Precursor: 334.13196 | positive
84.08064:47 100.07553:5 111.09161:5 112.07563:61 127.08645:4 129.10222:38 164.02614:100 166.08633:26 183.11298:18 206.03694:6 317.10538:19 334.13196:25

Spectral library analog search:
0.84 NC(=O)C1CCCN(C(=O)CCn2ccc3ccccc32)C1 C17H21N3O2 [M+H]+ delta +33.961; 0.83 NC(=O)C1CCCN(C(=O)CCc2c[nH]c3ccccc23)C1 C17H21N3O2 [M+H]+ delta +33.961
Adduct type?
[M+H]+
Molecular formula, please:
C17H20ClN3O2
Main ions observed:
164.02614 C9H7ClN+, 112.07563 C6H10NO+, 84.08064 C5H10N+
Product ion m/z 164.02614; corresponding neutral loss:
C8H14N2O2
What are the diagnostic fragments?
84.08064 = tetrahydropyridinium (piperidine type)
Which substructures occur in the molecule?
amide; benzene ring; indole; piperidine; aryl chloride
Deduced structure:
NC(=O)C1CCCN(C(=O)CCn2ccc3cc(Cl)ccc32)C1
Which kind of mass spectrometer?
Orbitrap ID-X
Energy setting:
NCE 20/30/60 merged
